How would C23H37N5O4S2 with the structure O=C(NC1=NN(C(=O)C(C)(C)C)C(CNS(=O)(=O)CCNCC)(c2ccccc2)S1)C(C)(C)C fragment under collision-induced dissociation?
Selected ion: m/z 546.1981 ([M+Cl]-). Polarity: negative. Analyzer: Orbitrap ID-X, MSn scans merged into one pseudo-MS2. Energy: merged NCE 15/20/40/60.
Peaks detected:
- tall (> 30 %): 125.0716 [C6H9N2O-] / 510.2193 [C23H36N5O4S2-]
- medium (5–30 %): 224.1399 [C11H18N3O2-]
- short (≤ 5 %): 136.0436 [C4H10NO2S-] / 235.1116 / 285.0729
